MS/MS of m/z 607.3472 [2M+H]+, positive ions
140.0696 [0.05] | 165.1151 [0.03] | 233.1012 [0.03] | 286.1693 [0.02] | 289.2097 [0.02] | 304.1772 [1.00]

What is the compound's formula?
C15H21N5O2
Fragment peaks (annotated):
304.1772 C15H22N5O2+, 165.1151 C8H13N4+, 140.0696 C7H10NO2+
Ring/double-bond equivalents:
8
Which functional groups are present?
amide; lactam; pyrrolidine; pyrimidine
Enter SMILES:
CN1CCC(C(=O)Nc2cncnc2N2CCCC2)CC1=O
Instrument:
Bruker timsTOF Pro 2
Energy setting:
20/40/60 eV combined
CCS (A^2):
263.5
